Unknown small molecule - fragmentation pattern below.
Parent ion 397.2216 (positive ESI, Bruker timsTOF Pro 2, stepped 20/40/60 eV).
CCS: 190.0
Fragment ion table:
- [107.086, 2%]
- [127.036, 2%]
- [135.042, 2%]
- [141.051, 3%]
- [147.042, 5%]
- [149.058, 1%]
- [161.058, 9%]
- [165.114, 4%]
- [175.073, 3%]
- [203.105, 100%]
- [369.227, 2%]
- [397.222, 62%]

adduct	[M+H]+
formula	C20H27F3N4O
smiles	Cc1nc(C2CCCN(C(=O)C34CC5CC(C3)CC(C(F)(F)F)(C5)C4)C2)n[nH]1
